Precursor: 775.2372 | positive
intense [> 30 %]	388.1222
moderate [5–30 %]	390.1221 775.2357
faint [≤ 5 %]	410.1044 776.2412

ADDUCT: [2M+H]+
NEUTRAL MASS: 387.1140
FORMULA: C20H21NO5S
INSTRUMENT: Bruker timsTOF Pro 2
COLLISION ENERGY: 20 eV
CCS: 283.6
